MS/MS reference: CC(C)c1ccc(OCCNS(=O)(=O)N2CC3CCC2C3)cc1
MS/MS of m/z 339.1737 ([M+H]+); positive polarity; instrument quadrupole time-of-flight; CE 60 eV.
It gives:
67.055 13 C5H7+
68.050 16 C4H6N+
77.039 51 C6H5+
79.055 99 C6H7+
80.050 16 C5H6N+
81.058 13 C5H7N+
81.071 100 C6H9+
91.055 24 C7H7+
92.053 8
94.066 8 C6H8N+
96.081 78 C6H10N+
98.097 8 C6H12N+
105.996 9 C2H4NO2S+
106.066 23 C7H8N+
120.045 9
121.065 8 C8H9O+
123.023 9
135.068 12 C8H9NO+
136.076 24 C8H10NO+
147.068 6
